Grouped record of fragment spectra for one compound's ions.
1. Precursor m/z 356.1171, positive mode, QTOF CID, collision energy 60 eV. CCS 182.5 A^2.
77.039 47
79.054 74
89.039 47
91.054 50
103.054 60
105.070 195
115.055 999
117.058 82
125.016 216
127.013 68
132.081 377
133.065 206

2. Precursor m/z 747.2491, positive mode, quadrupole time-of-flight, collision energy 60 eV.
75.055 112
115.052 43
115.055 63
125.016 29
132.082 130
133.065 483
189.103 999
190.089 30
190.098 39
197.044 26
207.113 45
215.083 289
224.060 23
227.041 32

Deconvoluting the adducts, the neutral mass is 373.1204 from 356.1171 as [M+H-H2O]+, 373.1209 from 747.2491 as [2M+H]+.
Formula: C19H20ClN3O3
Fragments: from the [M+H-H2O]+ precursor, 133.065 C9H9O+, 132.081 C9H10N+, 125.016 C7H6Cl+, 115.055 C9H7+, 105.070 C8H9+
Smiles: O=C(CNC(=O)NCc1ccc(Cl)cc1)NC1c2ccccc2CC1O
